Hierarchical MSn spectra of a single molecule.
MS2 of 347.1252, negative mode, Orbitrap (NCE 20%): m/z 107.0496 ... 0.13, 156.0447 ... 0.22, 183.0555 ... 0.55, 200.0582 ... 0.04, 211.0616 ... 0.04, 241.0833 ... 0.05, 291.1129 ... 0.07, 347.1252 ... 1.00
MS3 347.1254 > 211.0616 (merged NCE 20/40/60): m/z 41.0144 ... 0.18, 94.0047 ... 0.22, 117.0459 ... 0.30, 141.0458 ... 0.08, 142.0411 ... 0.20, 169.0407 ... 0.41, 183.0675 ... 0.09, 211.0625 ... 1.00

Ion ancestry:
C18H15N6O2- -(C7H8N2O)-> C11H7N4O-
Which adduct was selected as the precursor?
[M-H]-
Composition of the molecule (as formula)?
C18H16N6O2
Assigned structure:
CC1=C(C(=O)OCc2ccccc2)C(c2ccccn2)n2nnnc2N1
